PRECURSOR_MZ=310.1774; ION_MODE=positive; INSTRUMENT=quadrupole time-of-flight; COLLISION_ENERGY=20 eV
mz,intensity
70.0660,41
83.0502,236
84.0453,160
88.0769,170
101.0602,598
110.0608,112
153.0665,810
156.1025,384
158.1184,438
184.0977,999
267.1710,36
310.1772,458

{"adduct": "[M+H]+", "formula": "C15H23N3O4", "rdbe": "6", "smiles": "CCc1noc(C)c1NC(=O)N1CC(C)OC2(CCOC2)C1"}
